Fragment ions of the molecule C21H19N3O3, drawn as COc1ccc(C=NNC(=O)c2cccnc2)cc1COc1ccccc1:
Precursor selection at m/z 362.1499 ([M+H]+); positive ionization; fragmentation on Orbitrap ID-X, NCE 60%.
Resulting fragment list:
78.033 34 C5H4N+
79.041 5 C5H5N+
80.049 8 C5H6N+
89.038 2 C7H5+
91.054 5 C7H7+
96.044 8
105.044 3 C6H5N2+
106.028 100 C6H4NO+
116.049 11 C8H6N+
118.065 2 C8H8N+
120.057 6
121.039 2 C6H5N2O+
123.055 8 C6H7N2O+
131.060 2 C8H7N2+
146.060 2 C9H8NO+
235.074 2
236.082 2 C14H10N3O+
268.108 4 C15H14N3O2+
